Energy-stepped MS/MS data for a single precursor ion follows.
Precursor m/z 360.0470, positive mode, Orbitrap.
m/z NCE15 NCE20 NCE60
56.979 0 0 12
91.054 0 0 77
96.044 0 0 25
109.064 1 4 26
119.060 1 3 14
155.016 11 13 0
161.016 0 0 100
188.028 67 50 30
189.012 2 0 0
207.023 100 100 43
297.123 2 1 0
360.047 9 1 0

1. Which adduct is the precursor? [M+H]+
2. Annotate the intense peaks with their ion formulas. 188.028 C9H6N3S+; 161.016 C8H5N2S+; 155.016 C7H7O2S+; 91.054 C7H7+
3. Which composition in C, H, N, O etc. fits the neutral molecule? C16H13N3O3S2
4. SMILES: Cc1ccc(S(=O)(=O)NC(=O)c2csc(-c3ccccn3)n2)cc1
